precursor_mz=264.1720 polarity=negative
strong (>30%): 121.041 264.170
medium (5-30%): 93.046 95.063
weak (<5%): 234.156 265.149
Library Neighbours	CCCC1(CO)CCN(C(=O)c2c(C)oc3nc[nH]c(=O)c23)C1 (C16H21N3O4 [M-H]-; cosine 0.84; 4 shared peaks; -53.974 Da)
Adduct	[M-H]-
Neutral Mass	265.1790
Candidate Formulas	C14H23N3O2 (+0.9 ppm), C7H23N9S (-1.6 ppm), C11H24FN3O3 (-3.4 ppm), C9H24ClN7 (+4.2 ppm); 7 CHNOPSFCl formulas within 10 ppm
Formula	C14H23N3O2
Precursor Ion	C14H22N3O2-
Groups	amide, alcohol, pyrrolidine, pyrazole
Smiles	CCCC1(CO)CCN(C(=O)Cc2cc(C)[nH]n2)C1
Instrument	Bruker timsTOF Pro 2
Collision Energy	20/40/60 eV combined
Ccs	165.4
